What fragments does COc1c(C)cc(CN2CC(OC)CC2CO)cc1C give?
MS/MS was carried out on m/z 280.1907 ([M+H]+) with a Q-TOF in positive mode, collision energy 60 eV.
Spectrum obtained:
77.039 (36, C6H5+), 79.055 (37, C6H7+), 91.055 (100, C7H7+), 103.055 (25, C8H7+), 105.071 (85, C8H9+), 106.078 (49, C8H10+), 134.073 (44, C9H10O+), 149.097 (52, C10H13O+)
